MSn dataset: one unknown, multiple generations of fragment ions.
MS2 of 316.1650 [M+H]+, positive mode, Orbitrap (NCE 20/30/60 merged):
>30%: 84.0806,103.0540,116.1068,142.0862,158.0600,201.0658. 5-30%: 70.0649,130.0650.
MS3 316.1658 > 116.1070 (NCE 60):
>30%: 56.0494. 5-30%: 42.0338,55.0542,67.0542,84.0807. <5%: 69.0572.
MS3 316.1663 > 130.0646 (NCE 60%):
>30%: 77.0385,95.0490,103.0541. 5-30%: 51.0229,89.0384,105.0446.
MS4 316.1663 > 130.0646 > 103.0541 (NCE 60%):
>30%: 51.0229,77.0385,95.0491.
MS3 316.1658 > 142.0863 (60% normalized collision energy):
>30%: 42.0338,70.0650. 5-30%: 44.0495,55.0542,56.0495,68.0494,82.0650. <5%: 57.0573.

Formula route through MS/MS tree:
C17H22N3O3+ -(C11H8N2O2)-> C6H14NO+
C17H22N3O3+ -(C8H14N2O3)-> C9H8N+ -(CHN)-> C8H7+
C17H22N3O3+ -(C10H10N2O)-> C7H12NO2+
Formula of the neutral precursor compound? C17H21N3O3
SMILES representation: COC1CCCN(C(=O)NCc2coc(-c3ccccc3)n2)C1
